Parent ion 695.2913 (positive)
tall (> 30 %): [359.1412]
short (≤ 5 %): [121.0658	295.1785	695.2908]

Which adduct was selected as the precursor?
[2M+Na]+
What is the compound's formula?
C17H24N2O3S
What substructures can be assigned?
sulfone; methoxy; benzene ring; imidazole
Compound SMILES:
CCCCn1c(S(=O)(=O)Cc2cccc(OC)c2)nc(C)c1C
Instrument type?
Bruker timsTOF Pro 2
Energy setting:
stepped 20/40/60 eV
CCS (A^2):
256.1
